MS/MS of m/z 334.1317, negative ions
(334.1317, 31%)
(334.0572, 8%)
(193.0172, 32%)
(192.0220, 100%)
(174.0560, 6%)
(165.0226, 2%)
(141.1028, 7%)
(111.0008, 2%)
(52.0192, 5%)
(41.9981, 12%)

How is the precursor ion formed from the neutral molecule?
[M-H]-
What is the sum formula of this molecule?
C17H22ClN3O2
How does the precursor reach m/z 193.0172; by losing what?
C8H15NO
Which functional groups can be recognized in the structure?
lactam; urea; benzene ring; piperidine; aryl chloride
Proposed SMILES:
CC1CCCN(C(=O)NC2CC(=O)N(c3ccc(Cl)cc3)C2)C1
Which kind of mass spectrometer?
Orbitrap ID-X, MSn scans merged into one pseudo-MS2
CE:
merged NCE 20/30/40/60
